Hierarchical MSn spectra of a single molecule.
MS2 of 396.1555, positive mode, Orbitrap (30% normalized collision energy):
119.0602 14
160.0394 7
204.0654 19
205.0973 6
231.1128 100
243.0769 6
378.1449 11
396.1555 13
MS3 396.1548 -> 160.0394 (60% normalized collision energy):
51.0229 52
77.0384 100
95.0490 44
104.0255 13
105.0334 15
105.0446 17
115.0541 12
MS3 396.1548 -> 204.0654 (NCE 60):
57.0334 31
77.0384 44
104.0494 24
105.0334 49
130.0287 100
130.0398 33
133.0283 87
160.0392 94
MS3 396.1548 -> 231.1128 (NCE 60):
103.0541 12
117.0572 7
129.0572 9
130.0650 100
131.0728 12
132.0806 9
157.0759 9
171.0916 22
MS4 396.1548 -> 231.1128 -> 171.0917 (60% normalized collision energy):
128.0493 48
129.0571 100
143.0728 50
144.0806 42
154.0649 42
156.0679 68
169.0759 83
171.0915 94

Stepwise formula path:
C21H22N3O5+ -(C12H16N2O3)-> C9H6NO2+
C21H22N3O5+ -(C10H12N2O2)-> C11H10NO3+
C21H22N3O5+ -(C8H7NO3)-> C13H15N2O2+ -(C2H4O2)-> C11H11N2+
- What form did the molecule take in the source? [M+H]+
- Predicted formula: C21H21N3O5
- SMILES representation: O=C1c2ccccc2C(=O)N1CC(O)CNc1ccc(N2CCOCC2=O)cc1
